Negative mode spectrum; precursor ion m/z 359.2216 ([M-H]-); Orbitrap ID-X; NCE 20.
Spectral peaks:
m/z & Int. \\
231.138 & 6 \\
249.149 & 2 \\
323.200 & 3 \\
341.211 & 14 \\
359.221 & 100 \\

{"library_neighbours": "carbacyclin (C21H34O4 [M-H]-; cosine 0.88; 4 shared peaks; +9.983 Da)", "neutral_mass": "360.2301", "candidate_formulas": "C17H32F4O3 (+0.3 ppm), C22H32O4 (-3.3 ppm), C18H28N6O2 (+4.2 ppm); 12 CHNOPSFCl formulas within 5 ppm", "formula": "C22H32O4", "precursor_ion": "C22H31O4-", "fragments": "341.211 C22H29O3-, 231.138 C15H19O2-", "neutral_losses": "H2O (water) to 341.211", "class": "Eicosanoids", "groups": "carboxylic acid; alcohol; alkyne", "name": "Iloprost", "smiles": "C(#CC)CC(C)C(O)C=CC1C(O)CC2CC(=CCCCC(=O)O)CC21"}
